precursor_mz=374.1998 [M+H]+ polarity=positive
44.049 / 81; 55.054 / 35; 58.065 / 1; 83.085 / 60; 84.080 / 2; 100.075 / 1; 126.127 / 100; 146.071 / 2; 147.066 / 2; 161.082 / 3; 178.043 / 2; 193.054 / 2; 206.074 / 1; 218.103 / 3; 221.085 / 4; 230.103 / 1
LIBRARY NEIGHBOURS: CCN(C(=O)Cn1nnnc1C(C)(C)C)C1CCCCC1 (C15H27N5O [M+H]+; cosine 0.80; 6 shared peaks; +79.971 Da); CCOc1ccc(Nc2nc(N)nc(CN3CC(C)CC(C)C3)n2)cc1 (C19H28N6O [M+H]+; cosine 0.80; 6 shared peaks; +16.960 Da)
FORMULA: C19H27N5OS
FRAGMENTS: 221.085 C10H13N4S+, 126.127 C8H16N+, 83.085 C6H11+, 55.054 C4H7+, 44.049 C2H6N+
SMILES: CN(Cc1nc(-c2ccc(N3CCSCC3)nc2)no1)C1CCCCC1
INSTRUMENT: Orbitrap ID-X
COLLISION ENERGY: NCE 60
